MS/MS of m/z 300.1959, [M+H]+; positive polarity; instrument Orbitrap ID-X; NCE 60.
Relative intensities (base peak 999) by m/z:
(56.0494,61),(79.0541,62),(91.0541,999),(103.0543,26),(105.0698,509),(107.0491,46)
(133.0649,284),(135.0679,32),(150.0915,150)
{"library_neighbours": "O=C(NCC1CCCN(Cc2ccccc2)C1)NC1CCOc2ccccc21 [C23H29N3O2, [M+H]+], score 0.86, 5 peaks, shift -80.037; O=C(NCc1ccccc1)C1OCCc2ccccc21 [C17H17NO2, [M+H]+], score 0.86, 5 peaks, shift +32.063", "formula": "C19H25NO2", "smiles": "CC(CCc1ccccc1)NC(C)C(O)c1ccc(O)cc1", "name": "Lopac-N-153"}
